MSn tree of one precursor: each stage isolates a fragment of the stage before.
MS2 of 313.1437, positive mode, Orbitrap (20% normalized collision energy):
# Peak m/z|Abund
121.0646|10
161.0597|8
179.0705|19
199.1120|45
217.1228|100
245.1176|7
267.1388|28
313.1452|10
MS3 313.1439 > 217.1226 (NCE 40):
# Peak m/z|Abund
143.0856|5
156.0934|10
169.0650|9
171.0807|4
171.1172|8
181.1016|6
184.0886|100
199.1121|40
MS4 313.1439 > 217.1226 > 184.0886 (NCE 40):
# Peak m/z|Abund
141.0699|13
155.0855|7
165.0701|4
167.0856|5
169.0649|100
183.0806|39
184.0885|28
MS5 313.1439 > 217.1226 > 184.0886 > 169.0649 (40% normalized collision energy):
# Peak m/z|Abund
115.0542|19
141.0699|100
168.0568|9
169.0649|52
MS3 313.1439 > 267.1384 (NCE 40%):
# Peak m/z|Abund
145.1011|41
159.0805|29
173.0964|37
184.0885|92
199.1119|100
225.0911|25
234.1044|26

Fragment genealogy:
C19H21O4+ -(C5H4O2)-> C14H17O2+ -(CH5O)-> C13H12O+ -(CH3)-> C12H9O+
C19H21O4+ -(CH2O2)-> C18H19O2+
1. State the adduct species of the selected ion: [M+H-H2O]+
2. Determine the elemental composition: C19H22O5
3. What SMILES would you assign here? c1(C2CC3(C(=O)O2)C(C)CCC2(O)C(C)=CC(=O)CC23)ccoc1
4. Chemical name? 5'-(furan-3-yl)-4a-hydroxy-4,7-dimethylspiro[5,6,7,8a-tetrahydro-1H-naphthalene-8,3'-oxolane]-2,2'-dione
